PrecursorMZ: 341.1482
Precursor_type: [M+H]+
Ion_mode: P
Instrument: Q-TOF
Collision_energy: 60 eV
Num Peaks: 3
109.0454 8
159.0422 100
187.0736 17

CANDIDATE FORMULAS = C14H21ClN6O2 (-1.6 ppm), C17H19F3N2O2 (+3.1 ppm), C12H26ClN4O3P (-6.4 ppm); 61 CHNOPSFCl formulas within 10 ppm
FORMULA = C17H19F3N2O2
SMILES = C#CCNC(=O)CCNC(=O)C(C)(C)c1cccc(C(F)(F)F)c1
NAME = 2-methyl-N-{2-[(prop-2-yn-1-yl)carbamoyl]ethyl}-2-[3-(trifluoromethyl)phenyl]propanamide
